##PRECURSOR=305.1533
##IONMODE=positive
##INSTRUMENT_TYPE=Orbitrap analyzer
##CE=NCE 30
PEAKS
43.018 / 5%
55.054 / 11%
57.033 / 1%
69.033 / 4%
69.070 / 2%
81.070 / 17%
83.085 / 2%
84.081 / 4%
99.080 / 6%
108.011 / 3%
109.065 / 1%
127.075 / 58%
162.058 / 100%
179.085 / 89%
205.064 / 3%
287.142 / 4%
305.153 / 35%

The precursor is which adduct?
[M+H]+
Determine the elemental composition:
C13H24N2O4S
Groups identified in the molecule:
amide, sulfonamide, piperidine
Structure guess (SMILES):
CC1CC(C(=O)NC2CCCN(S(C)(=O)=O)C2)CCO1
